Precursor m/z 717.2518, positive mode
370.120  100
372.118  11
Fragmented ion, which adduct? [2M+Na]+
MolecularFormula: C17H21N3O3S
Main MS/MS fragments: 370.120 C17H21N3NaO3S+
Instrument: Bruker timsTOF Pro 2
Which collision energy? 20 eV
CCS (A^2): 246.4
